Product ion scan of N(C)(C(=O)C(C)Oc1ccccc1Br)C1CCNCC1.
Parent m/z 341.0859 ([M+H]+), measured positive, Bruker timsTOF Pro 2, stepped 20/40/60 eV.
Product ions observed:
82.0664 33 C5H8N+
84.0820 999 C5H10N+
91.0555 30 C7H7+
120.0581 62 C8H8O+
154.9496 48 C6H4Br+
170.1423 29 C9H18N2O+
198.9759 59 C8H8BrO+
258.0128 137 C10H13BrNO2+
341.0866 903 C15H22BrN2O2+
